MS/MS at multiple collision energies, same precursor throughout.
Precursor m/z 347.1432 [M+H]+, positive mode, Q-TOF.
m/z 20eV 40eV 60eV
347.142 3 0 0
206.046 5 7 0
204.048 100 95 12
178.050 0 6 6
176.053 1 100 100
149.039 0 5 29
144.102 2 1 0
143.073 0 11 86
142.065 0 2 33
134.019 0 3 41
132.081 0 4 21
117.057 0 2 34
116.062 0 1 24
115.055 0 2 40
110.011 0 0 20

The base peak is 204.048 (C11H10NOS+) when the collision energy is low and 176.053 (C10H10NS+) when it is high.
Fragments: 204.048 C11H10NOS+, 176.053 C10H10NS+
Formula: C18H22N2O3S
Smiles: COC(=O)C1CCN(C(=O)c2c(-n3cccc3)sc(C)c2C)CC1
